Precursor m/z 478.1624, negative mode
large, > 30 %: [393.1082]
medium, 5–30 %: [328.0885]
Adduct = [M-H]-
Neutral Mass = 479.1700
Candidate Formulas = C23H25ClF3N5O (-0.6 ppm), C11H27F6N9OS2 (+2.6 ppm), C15H31FN3O11P (+3.4 ppm); 137 CHNOPSFCl formulas within 5 ppm
Formula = C23H25ClF3N5O
Smiles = c1cc(Cl)cc2c1N(CC(F)F)c1ccc(F)cc1NC2=NC1CCN(C(=O)NC(C)C)C1
Name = NVS-PAK1-1
Instrument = Orbitrap ID-X
Collision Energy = NCE 30
